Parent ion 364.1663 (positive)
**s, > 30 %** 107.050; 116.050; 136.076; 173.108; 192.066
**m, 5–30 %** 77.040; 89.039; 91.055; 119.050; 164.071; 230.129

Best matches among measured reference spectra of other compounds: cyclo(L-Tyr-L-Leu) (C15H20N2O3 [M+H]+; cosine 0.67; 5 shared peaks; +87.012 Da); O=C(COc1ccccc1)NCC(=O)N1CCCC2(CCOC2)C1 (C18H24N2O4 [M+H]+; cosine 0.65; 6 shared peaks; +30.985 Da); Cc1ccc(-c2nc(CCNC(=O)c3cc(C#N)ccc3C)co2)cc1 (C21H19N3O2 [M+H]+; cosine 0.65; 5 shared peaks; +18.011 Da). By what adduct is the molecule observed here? [M+H]+. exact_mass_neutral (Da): 363.1583. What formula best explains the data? C21H21N3O3. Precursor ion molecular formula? C21H22N3O3+. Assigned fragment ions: 192.066 C10H10NO3+, 173.108 C11H13N2+, 136.076 C8H10NO+, 116.050 C8H6N+, 107.050 C7H7O+. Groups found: amide, phenol, nitrile, benzene ring. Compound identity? N-[(4-cyanophenyl)methyl]-N-cyclopropyl-2-[2-(4-hydroxyphenyl)acetamido]acetamide. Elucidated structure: N#Cc1ccc(CN(C(=O)CNC(=O)Cc2ccc(O)cc2)C2CC2)cc1. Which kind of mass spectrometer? Bruker timsTOF Pro 2. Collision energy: 20/40/60 eV combined. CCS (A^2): 194.2.
